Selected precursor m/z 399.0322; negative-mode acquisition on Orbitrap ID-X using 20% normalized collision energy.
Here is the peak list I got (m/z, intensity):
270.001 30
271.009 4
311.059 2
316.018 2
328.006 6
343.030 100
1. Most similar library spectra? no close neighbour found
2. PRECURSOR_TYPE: [M-H]-
3. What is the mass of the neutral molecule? 400.0397
4. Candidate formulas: C18H13ClN4O3S (-0.5 ppm), C14H3F3N10O2 (+0.6 ppm), C11H13FN2O13 (-1.7 ppm), C18H10ClF5N2O (-1.8 ppm), C15H13F5O5S (-2.3 ppm); 123 CHNOPSFCl formulas within 5 ppm
5. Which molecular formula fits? C18H13ClN4O3S
6. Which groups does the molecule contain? ester; benzene ring; pyridine; thiophene; aryl chloride
7. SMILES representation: Clc1ccc(-c2c(C(=O)OCC)c(C)nc3sc4c(=O)nn[nH]c4c23)cc1
